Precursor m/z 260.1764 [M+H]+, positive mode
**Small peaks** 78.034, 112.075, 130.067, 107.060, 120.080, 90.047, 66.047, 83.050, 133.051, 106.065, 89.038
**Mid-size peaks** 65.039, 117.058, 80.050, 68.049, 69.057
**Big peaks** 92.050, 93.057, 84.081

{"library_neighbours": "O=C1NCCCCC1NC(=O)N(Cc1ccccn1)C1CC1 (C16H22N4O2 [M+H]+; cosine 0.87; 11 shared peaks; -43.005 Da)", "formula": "C15H21N3O", "smiles": "CNC1CC(C(=O)N(Cc2ccccn2)C2CC2)C1", "instrument": "Bruker timsTOF Pro 2", "collision_energy": "60 eV", "ccs": "160.6"}
